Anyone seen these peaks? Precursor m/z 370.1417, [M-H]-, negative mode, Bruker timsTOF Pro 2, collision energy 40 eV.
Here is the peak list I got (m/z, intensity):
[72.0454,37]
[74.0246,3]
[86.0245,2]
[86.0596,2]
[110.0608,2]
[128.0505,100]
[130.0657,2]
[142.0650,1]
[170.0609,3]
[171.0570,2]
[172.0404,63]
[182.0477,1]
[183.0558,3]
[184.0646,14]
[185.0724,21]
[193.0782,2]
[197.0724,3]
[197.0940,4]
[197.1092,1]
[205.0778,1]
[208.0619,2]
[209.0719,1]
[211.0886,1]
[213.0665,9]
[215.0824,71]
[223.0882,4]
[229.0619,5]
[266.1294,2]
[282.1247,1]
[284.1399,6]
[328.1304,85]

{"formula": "C19H21N3O5", "smiles": "CC(=O)N(CC(=O)O)CC1CN(C(=O)c2ccc3ncccc3c2)CCO1"}
